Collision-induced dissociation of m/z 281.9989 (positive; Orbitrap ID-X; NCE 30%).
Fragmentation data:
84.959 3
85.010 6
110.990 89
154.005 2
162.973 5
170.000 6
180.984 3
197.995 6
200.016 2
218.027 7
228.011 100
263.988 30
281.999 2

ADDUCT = [M+H]+
FORMULA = C12H8ClNO3S
SMILES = O=C(O)c1ccc(Cl)c(NC(=O)c2cccs2)c1
NAME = 4-chloro-3-(thiophene-2-amido)benzoic acid
